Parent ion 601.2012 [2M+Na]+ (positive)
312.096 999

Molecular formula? C14H15N3O4
Which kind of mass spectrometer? Bruker timsTOF Pro 2
Which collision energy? stepped 20/40/60 eV
Collision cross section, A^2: 220.8
